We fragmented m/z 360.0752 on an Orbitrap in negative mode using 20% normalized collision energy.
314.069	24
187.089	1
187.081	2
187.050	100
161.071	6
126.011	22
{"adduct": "[M+HCOO]-", "neutral_mass": "315.0775", "candidate_formulas": "C15H14N3O3P (-0.9 ppm), C11H15Cl2N7 (+1.3 ppm), C16H14ClN3O2 (-1.5 ppm), C7H16ClFN7O2P (-1.8 ppm), C9H19ClFN5S2 (+4.9 ppm); 26 CHNOPSFCl formulas within 5 ppm", "formula": "C16H14ClN3O2", "smiles": "CN1C(=O)Cc2cc(NC(=O)Nc3cccc(Cl)c3)ccc21"}
